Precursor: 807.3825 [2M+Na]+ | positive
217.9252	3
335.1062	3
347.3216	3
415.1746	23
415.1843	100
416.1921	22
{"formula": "C21H24N6O2", "instrument": "Bruker timsTOF Pro 2", "collision_energy": "60 eV", "ccs": "290.5"}
